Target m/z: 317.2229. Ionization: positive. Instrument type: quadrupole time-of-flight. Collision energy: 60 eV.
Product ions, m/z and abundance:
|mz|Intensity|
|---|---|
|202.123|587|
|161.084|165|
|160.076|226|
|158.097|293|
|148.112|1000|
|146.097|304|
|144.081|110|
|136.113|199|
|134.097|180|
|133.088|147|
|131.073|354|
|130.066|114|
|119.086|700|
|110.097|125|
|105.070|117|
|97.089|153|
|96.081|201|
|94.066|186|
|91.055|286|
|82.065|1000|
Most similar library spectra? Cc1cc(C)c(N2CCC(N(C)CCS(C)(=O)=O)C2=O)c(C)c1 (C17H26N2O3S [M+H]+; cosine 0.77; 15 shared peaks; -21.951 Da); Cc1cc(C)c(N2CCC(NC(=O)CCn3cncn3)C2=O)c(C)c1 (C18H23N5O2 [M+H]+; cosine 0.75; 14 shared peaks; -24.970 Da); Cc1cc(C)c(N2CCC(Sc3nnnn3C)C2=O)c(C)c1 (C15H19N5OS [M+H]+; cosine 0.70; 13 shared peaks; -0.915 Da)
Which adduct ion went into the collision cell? [M+H]+
Candidate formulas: C19H28N2O2 (+1.7 ppm), C16H29FN2O3 (-1.9 ppm), C9H26F2N8O2 (+3.0 ppm), C17H27F3N2 (+9.5 ppm); 12 CHNOPSFCl formulas within 10 ppm
Give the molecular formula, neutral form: C19H28N2O2
Proposed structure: Cc1cc(C)c(N2CCC(N3CCC(O)C(C)C3)C2=O)c(C)c1
